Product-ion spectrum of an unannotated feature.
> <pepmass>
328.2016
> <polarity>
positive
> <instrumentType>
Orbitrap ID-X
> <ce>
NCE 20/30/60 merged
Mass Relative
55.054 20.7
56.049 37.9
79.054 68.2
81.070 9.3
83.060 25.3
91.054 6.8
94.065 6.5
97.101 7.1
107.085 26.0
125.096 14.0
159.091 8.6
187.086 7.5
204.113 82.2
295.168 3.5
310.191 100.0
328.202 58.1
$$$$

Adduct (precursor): [M+H]+. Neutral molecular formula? C19H25N3O2. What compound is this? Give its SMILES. Cc1c(NC(=O)CCC2CCCC2)c(=O)n(-c2ccccc2)n1C.
